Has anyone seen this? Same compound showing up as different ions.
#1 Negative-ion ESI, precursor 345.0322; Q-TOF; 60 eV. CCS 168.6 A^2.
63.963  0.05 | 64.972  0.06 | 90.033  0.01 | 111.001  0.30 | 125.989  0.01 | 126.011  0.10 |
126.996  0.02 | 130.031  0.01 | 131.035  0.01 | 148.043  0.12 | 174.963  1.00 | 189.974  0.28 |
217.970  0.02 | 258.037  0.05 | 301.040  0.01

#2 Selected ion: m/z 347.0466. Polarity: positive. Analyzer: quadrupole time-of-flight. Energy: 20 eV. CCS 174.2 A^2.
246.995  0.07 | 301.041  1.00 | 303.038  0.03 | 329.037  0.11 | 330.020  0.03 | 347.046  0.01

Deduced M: 346.0395 from 345.0322 as [M-H]-, 346.0393 from 347.0466 as [M+H]+.
Question: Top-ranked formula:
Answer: C13H15ClN2O5S
Question: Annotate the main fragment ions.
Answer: from the [M+H]+ precursor, 329.037 C13H14ClN2O4S+, 301.041 C12H14ClN2O3S+, 246.995 C8H8ClN2O3S+
Question: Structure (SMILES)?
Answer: NC(=O)c1cc(Cl)cc(S(=O)(=O)N2CCCC(C(=O)O)C2)c1
Question: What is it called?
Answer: 1-(3-carbamoyl-5-chlorobenzenesulfonyl)piperidine-3-carboxylic acid
